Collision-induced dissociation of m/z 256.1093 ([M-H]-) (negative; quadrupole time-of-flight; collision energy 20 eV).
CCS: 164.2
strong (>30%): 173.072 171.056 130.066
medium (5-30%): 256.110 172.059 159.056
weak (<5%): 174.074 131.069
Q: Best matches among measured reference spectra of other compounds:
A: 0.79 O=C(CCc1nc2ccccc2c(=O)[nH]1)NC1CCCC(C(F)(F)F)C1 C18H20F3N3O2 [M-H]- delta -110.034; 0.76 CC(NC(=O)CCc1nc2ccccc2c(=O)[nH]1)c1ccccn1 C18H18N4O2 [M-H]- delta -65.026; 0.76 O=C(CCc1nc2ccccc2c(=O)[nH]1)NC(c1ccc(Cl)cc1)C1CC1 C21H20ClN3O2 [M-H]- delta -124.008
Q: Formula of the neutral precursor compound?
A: C14H15N3O2
Q: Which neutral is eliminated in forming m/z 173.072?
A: C4H5NO
Q: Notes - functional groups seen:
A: amide, benzene ring, indole
Q: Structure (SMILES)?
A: NC(=O)c1cn(CC(=O)NC2CC2)c2ccccc12
